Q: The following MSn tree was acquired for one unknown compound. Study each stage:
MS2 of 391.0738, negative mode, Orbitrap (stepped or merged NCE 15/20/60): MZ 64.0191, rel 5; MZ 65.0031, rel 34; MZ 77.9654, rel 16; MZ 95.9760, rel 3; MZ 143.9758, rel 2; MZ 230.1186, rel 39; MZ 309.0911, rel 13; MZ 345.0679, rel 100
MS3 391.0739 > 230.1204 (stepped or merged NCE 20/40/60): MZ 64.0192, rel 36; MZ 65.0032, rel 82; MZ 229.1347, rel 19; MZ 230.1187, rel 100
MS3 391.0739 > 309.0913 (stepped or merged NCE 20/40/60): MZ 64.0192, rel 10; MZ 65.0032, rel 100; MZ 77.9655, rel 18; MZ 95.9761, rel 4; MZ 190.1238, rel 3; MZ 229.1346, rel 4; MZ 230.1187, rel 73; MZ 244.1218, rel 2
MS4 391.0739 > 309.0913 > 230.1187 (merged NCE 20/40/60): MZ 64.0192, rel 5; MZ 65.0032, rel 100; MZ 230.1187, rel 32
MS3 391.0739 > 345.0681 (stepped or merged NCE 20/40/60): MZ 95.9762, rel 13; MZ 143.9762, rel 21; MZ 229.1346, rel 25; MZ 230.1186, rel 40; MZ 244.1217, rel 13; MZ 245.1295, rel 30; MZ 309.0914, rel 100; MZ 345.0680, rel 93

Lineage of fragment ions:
C15H20ClN2O6S- -(CH3ClO2)-> C14H17N2O4S- -(HNO2S)-> C14H16NO2-
C15H20ClN2O6S- -(CH2O2)-> C14H18ClN2O4S-
Q: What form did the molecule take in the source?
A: [M+HCOO]-
Q: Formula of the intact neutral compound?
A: C14H19ClN2O4S
Q: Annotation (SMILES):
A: CC(NC(=O)c1cc(S(N)(=O)=O)c(Cl)o1)C1CC2CCC1C2
